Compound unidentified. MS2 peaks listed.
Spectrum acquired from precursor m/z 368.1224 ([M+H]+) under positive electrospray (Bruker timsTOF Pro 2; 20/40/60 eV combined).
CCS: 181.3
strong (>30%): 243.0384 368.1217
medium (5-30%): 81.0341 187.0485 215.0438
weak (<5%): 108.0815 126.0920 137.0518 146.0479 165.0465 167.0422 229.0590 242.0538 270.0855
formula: C17H16F3N3O3
smiles: CCN(Cc1ccoc1)C(=O)c1ccc2[nH]c(=O)n(CC(F)(F)F)c2c1
